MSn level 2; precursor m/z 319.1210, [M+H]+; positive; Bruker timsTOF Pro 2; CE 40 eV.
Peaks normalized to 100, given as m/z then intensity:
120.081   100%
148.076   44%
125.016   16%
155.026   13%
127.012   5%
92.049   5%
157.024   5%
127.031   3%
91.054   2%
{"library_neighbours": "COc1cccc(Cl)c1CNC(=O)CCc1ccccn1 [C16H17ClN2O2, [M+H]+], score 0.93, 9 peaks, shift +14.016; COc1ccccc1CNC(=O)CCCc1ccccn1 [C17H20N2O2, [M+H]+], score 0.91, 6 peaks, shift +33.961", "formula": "C17H19ClN2O2", "fragments": "148.076 C9H10NO+, 125.016 C7H6Cl+, 120.081 C8H10N+", "smiles": "COc1cccc(Cl)c1CNC(=O)CCCc1ccccn1"}
